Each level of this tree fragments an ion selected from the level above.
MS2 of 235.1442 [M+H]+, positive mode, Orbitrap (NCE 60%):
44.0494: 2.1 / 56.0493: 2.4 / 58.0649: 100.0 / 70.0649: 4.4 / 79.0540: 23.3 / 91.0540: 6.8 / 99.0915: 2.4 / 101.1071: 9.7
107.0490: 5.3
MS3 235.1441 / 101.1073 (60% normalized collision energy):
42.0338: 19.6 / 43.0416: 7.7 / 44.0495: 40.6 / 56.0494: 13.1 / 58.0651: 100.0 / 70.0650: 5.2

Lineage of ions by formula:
C13H19N2O2+, minus C8H6O2 gives C5H13N2+
- what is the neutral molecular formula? C13H18N2O2
- Structure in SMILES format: N1(C)CCN(C(C(=O)O)c2ccccc2)CC1
- Compound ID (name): 2-(4-methylpiperazin-1-yl)-2-phenylacetic acid
